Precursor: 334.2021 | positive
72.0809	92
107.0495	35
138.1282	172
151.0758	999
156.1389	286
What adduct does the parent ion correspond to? [M+H]+. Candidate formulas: C19H27NO4 (+2.4 ppm), C19H28ClN3 (-7.1 ppm), C14H25F2N5O2 (-8.4 ppm); 21 CHNOPSFCl formulas within 10 ppm. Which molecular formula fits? C19H27NO4. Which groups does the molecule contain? amide; methoxy; benzene ring; morpholine. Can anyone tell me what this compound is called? 1-[(4aR,7aR)-2,2-dimethyl-octahydrocyclopenta[b][1,4]oxazin-4-yl]-2-(3,4-dimethoxyphenyl)ethan-1-one. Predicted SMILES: COc1ccc(CC(=O)N2CC(C)(C)OC3CCCC32)cc1OC. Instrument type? Bruker timsTOF Pro 2. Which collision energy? 40 eV. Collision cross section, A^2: 185.3.
